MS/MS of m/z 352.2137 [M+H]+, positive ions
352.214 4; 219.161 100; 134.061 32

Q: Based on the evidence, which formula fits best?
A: C20H25N5O
Q: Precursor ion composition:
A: C20H26N5O+
Q: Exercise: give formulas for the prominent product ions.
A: 219.161 C12H19N4+; 134.061 C8H8NO+
Q: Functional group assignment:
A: amide, pyridine, pyrrolidine
Q: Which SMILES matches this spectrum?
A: Cc1cnccc1CC(=O)N1CC(c2nc(C3CC3)n[nH]2)C(C2CC2)C1
Q: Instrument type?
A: Bruker timsTOF Pro 2
Q: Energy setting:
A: 20 eV
Q: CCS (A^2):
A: 198.8
